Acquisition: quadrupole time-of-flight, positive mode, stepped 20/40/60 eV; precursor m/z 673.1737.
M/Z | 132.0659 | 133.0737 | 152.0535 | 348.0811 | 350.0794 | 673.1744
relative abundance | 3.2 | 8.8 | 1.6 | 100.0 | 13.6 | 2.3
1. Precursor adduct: [2M+Na]+
2. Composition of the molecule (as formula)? C14H19N3O2S2
3. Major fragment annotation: 348.0811 C14H19N3NaO2S2+; 133.0737 C6H10N2Na+
4. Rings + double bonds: 7
5. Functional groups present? aniline nitrogen, sulfonamide, thioether, benzene ring, imidazole
6. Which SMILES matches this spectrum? S(C)c1ccc(N(C)S(=O)(=O)c2cn(C(C)C)cn2)cc1
